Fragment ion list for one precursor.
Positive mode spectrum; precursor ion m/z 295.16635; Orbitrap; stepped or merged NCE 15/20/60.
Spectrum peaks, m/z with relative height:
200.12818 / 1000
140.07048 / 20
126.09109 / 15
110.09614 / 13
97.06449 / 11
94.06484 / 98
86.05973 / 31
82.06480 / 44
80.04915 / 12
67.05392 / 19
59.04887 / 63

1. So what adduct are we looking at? [M+H]+
2. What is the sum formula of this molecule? C15H22N2O4
3. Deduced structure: CCOCC(=O)N1CC(OC)CC1COc1cccnc1
